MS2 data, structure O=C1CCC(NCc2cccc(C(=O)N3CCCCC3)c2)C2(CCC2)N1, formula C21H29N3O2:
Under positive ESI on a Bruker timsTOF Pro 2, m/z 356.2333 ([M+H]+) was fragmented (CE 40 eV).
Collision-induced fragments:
- S over 30%: 119.050
- M 5 to 30%: 91.055 / 98.060 / 134.061 / 138.092 / 202.124 / 254.118 / 271.145
- W up to 5%: 82.065 / 94.065 / 96.081 / 129.070 / 136.076 / 212.108 / 339.207
CCS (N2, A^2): 185.1
